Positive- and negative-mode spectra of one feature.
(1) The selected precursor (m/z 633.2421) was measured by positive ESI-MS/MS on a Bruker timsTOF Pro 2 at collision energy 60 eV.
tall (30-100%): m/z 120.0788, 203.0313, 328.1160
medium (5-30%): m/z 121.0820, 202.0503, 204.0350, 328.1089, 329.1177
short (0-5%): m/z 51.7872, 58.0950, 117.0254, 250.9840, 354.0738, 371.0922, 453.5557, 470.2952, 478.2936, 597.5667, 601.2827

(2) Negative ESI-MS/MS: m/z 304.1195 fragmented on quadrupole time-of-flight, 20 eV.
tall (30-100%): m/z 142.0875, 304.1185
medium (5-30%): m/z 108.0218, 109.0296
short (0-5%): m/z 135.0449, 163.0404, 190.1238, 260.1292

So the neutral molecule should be 305.1264 from 633.2421 as [2M+Na]+; 305.1268 from 304.1195 as [M-H]-.
What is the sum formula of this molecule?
C16H19NO5
MS2 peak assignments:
from the [2M+Na]+ precursor, 328.1160 C16H19NNaO5+; 203.0313 C9H8NaO4+; 202.0503 C11H8NO3+; 120.0788 C6H11NNa+
Candidate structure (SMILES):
C1CCCC(NC(=O)C2COc3ccccc3O2)(C(=O)O)C1
